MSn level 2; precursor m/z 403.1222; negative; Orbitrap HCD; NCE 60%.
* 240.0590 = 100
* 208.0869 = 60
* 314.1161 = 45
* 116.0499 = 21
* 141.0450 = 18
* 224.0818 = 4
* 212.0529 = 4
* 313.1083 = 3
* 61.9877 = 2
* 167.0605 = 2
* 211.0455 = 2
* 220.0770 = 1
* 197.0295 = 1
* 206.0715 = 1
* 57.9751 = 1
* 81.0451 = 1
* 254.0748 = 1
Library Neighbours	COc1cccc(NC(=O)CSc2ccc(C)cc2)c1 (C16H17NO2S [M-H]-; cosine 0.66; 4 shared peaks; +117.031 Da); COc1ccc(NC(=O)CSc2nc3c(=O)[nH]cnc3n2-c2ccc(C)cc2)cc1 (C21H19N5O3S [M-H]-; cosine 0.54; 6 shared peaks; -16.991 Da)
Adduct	[M-H]-
Neutral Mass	404.1307
Formula	C22H20N4O2S
Smiles	n12ncc(-c3ccccc3)c1nc(C)cc2SCC(=O)Nc1ccc(OC)cc1
